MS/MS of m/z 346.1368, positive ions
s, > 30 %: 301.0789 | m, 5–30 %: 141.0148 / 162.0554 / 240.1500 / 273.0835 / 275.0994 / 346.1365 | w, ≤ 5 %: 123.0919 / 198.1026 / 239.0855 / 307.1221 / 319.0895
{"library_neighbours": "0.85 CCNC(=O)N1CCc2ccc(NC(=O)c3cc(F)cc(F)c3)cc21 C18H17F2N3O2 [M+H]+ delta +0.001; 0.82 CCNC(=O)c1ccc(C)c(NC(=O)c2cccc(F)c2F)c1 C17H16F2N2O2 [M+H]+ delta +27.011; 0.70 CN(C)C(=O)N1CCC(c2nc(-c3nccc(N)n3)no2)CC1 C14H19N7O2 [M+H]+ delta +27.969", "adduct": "[M+H]+", "formula": "C18H17F2N3O2", "fragments": "301.0789 C16H11F2N2O2+; 275.0994 C15H13F2N2O+; 141.0148 C7H3F2O+", "neutral_losses": "C2H7N (dimethylamine or ethylamine) to 301.0789", "rdbe": "11", "groups": "amide; urea; benzene ring; aryl fluoride", "smiles": "c1cc(NC(=O)c2ccc(F)c(F)c2)cc2c1CCN2C(=O)NCC", "name": "6-(3,4-difluorobenzamido)-N-ethyl-2,3-dihydro-1H-indole-1-carboxamide", "instrument": "Bruker timsTOF Pro 2", "collision_energy": "20 eV", "ccs": "184.6"}
